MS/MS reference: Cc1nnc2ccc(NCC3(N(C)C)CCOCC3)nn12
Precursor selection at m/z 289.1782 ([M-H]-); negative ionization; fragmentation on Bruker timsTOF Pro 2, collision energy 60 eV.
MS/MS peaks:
m (5-30%) at m/z 134.048 [C5H4N5-].
s (>30%) at m/z 106.044 133.052 [C6H5N4-].
Ion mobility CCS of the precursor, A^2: 174.2
